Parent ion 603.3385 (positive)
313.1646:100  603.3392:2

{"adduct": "[2M+Na]+", "formula": "C15H22N4O2", "fragments": "313.1646 C15H22N4NaO2+", "rdbe": "7", "instrument": "Bruker timsTOF Pro 2", "collision_energy": "20 eV", "ccs": "256.4"}
